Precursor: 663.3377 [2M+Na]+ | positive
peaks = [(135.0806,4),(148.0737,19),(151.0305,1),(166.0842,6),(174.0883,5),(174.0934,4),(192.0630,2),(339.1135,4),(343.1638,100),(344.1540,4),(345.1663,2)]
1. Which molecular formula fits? C17H24N2O4
2. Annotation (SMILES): CCOc1ccccc1CNC(=O)N1CCC(C)C(C(=O)O)C1
3. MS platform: Bruker timsTOF Pro 2
4. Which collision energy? 60 eV
5. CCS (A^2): 243.3
